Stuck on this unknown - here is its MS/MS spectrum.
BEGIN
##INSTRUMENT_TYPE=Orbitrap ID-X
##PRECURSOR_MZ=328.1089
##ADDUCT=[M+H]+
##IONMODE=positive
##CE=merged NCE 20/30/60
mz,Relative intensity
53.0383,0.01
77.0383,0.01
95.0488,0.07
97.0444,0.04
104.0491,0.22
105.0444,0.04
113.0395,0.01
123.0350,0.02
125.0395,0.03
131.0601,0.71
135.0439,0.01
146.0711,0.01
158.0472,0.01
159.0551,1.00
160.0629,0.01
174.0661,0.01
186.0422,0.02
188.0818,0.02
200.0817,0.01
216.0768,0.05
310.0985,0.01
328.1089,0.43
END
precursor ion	C17H15FN3O3+
formula	C17H14FN3O3
groups	amide, benzene ring, furan, aryl fluoride
smiles	O=C(COc1ccc(F)cc1)NCc1nccnc1-c1ccco1
